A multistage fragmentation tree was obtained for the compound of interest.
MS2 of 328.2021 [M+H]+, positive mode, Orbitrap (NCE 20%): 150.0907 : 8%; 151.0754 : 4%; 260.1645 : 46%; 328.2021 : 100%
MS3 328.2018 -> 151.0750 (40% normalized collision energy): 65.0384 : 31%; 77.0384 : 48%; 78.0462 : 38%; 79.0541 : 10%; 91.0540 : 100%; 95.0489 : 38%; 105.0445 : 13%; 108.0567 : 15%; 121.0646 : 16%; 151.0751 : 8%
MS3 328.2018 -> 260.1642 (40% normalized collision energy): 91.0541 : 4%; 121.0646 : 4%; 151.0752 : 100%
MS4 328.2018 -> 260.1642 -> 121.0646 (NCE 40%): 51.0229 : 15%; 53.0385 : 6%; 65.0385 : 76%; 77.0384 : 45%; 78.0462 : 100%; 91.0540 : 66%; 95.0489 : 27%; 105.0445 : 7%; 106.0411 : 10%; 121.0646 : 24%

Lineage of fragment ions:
C19H26N3O2+ -(C10H15N3)-> C9H11O2+
C19H26N3O2+ -(C3H4N2)-> C16H22NO2+ -(C8H13NO)-> C8H9O+
Formula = C19H25N3O2
Smiles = COc1cc(CN2C3CCC2CC(n2cccn2)C3)cc(OC)c1
